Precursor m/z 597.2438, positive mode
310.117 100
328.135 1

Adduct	[2M+Na]+
Neutral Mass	287.1270
Formula	C15H17N3O3
Precursor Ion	C30H34N6NaO6+
Instrument	Bruker timsTOF Pro 2
Collision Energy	20 eV
Ccs	253.5
